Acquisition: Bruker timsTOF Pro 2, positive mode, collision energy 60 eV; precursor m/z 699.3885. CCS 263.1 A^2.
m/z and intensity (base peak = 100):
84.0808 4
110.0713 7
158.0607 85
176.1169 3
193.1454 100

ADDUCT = [2M+H]+
NEUTRAL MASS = 349.1903
FORMULA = C20H23N5O
FRAGMENTS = 193.1454 C10H17N4+, 158.0607 C10H8NO+, 110.0713 C5H8N3+, 84.0808 C5H10N+
SMILES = Cc1ccc(NC2CCN(C(=O)c3c(C)[nH]c4ccccc34)CC2)nn1
